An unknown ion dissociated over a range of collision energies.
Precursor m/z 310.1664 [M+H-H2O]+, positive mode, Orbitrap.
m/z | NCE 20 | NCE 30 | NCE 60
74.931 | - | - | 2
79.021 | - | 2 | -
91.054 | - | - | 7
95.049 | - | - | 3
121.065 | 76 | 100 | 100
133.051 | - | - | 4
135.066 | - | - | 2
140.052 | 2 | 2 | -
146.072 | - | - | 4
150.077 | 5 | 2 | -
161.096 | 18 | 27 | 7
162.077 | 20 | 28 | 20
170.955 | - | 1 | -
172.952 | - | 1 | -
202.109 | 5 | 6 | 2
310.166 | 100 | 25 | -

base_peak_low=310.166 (C17H20N5O+); base_peak_high=121.065 (C8H9O+)
1. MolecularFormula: C17H21N5O2
2. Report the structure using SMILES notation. COc1ccc(CC(C)(O)CNc2ncnc3c2ncn3C)cc1
